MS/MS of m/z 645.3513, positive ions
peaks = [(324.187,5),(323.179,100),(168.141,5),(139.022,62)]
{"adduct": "[2M+H]+", "formula": "C17H26N2O2S", "fragments": "323.179 C17H27N2O2S+, 139.022 C7H7OS+", "groups": "amide; primary amine; piperidine; thiophene", "smiles": "Cc1scc(C(=O)N2CCC(C3CC(N)CCO3)CC2)c1C", "instrument": "Bruker timsTOF Pro 2", "collision_energy": "stepped 20/40/60 eV", "ccs": "266.2"}
